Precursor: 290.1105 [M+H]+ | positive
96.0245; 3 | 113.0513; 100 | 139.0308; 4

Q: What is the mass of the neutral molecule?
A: 289.1027
Q: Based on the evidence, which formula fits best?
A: C15H13F2N3O
Q: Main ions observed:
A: 139.0308 C6H4FN2O+, 113.0513 C5H6FN2+
Q: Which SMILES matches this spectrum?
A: O=C(Nc1ccncc1F)NC1CC1c1ccccc1F
Q: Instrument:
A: Bruker timsTOF Pro 2
Q: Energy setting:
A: 40 eV
Q: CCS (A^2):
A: 164.1
